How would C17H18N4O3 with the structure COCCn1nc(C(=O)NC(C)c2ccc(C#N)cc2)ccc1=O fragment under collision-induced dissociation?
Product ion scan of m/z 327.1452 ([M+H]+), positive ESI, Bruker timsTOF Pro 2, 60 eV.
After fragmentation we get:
mass/charge|Int.|ion
103.0548|100|C8H7+
130.0660|51|C9H8N+
77.0389|29|C6H5+
80.0132|14|C4H2NO+
166.0614|7|C7H8N3O2+
128.0498|6|C9H6N+
123.0566|4|C6H7N2O+
97.0407|4|C4H5N2O+
102.0480|3|C8H6+
102.0345|2|C7H4N+
